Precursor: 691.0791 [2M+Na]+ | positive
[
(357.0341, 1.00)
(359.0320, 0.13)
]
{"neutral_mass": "334.0446", "formula": "C15H14N2O3S2", "instrument": "Bruker timsTOF Pro 2", "collision_energy": "20 eV", "ccs": "255.4"}
